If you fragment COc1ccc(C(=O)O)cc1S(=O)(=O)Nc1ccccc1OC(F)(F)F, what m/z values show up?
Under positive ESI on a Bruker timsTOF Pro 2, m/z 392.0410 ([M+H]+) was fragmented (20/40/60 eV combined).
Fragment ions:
Mid [5-30%]: 65.039, 77.039, 79.054, 80.050, 93.034, 95.049, 108.045, 121.029, 135.045, 137.027, 151.039, 157.033, 167.035, 217.000. High [>30%]: 177.040, 215.002.
